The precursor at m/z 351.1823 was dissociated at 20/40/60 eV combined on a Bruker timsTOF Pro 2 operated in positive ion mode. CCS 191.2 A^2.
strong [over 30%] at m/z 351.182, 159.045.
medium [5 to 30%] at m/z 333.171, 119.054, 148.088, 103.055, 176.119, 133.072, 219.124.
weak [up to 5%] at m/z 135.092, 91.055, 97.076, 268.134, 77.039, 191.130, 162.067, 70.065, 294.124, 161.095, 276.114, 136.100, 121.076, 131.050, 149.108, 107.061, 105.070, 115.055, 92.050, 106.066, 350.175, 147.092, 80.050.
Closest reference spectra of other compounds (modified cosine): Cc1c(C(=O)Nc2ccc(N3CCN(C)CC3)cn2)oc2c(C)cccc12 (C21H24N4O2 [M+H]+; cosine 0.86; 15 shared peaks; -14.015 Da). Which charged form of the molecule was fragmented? [M+H]+. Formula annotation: C20H22N4O2. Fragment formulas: 333.171 C20H21N4O+, 219.124 C11H15N4O+, 176.119 C10H14N3+, 159.045 C10H7O2+, 148.088 C8H10N3+, 135.092 C8H11N2+, 103.055 C8H7+, 91.055 C7H7+. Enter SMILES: Cc1c(C(=O)Nc2ccc(N3CCN(C)CC3)cn2)oc2ccccc12.
